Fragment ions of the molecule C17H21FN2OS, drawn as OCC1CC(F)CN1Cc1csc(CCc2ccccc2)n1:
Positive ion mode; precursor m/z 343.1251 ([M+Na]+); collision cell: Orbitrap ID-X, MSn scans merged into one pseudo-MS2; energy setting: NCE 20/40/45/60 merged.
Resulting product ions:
mzs: [70.995, 202.069, 343.125]
intensities: [42, 144, 999]
